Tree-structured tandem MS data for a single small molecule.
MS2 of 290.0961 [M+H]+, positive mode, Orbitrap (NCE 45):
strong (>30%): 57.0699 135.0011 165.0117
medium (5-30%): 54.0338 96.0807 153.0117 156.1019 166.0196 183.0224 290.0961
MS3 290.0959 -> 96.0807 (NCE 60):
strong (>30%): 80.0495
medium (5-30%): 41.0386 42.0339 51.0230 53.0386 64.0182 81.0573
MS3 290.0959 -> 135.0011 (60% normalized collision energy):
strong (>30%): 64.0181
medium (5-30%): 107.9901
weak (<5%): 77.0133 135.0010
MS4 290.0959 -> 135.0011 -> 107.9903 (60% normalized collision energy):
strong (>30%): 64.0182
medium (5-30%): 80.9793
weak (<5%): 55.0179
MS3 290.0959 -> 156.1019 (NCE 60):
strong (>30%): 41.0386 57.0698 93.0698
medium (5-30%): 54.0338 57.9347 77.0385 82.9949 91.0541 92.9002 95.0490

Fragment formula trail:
C14H16N3O2S+ -(C8H6N2O2S)-> C6H10N+
C14H16N3O2S+ -(C8H13NO2)-> C6H3N2S+ -(CHN)-> C5H2NS+
{"formula": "C14H15N3O2S", "smiles": "CC(C)(C)c1cc(Cn2cnc3sccc3c2=O)no1"}
